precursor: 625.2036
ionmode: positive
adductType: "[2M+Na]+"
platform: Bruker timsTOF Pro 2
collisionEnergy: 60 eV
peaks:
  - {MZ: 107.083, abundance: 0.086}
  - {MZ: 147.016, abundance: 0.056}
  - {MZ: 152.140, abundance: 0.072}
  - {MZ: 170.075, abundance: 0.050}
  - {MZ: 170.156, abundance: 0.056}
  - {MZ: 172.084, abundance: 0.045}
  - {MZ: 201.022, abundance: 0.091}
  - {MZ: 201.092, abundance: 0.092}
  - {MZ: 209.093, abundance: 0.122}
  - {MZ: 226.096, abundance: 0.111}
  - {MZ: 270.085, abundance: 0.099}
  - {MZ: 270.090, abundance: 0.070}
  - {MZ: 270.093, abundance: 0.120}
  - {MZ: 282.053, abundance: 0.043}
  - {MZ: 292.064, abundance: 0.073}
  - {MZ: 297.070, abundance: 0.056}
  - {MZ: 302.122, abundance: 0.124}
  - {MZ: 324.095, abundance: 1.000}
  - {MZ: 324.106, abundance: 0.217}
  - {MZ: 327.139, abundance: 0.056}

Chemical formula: C15H15N3O4
What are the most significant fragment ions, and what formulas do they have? 324.095 C15H15N3NaO4+; 270.085 C12H13N3NaO3+; 226.096 C13H12N3O+; 147.016 C5H4N2NaO2+
Resolved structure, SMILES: COC(=O)c1ncccc1NC(=O)c1noc2c1CCCC2
